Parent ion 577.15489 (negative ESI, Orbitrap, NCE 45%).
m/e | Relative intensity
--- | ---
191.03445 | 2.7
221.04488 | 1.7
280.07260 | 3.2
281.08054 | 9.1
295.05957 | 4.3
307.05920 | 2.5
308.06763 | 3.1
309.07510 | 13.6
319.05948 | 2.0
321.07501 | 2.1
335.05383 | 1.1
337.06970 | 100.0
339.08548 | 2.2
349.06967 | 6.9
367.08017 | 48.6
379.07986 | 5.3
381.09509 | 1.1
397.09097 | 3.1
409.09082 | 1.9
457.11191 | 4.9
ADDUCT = [M-H]-
FORMULA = C27H30O14
RDBE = 13
CLASS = Phenylpropanoids and polyketides > Flavonoids > Flavonoid glycosides
SMILES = O=c1cc(-c2ccccc2)oc2c(C3OC(CO)C(O)C(O)C3O)c(O)c(C3OC(CO)C(O)C(O)C3O)c(O)c12
NAME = chrisin-6,8-C-glycoside
REPORTED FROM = Passiflora quadrangularis, Lychnophora ericoides
